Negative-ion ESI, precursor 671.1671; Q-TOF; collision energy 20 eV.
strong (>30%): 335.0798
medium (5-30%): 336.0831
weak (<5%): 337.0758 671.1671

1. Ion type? [2M-H]-
2. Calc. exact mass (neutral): 336.0877
3. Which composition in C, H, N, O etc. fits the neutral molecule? C16H17ClN2O4
4. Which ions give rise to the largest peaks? 335.0798 C16H16ClN2O4-
5. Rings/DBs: 9
